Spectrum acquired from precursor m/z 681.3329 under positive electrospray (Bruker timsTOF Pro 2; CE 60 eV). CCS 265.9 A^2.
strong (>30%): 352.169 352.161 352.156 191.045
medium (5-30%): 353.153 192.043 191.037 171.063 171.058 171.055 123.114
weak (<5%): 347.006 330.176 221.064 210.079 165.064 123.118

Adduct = [2M+Na]+
Precursor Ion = C32H44F6N6NaO2+
Formula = C16H22F3N3O
Groups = amide, pyrazole, trifluoromethyl
Smiles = Cc1nn(CC(F)(F)F)cc1C(=O)N1CC2(CCC2)C1C(C)C
